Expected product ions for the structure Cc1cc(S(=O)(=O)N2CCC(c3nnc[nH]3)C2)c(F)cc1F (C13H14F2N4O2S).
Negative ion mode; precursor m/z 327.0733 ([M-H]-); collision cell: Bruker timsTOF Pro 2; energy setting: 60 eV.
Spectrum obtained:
**major (above 30% of base peak)** 107.0317; 108.0573; 127.0364
**moderate (5-30%)** 94.0413; 137.0832
**minor (below 5%)** 81.0338; 87.0243; 135.0675
CCS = 163.9
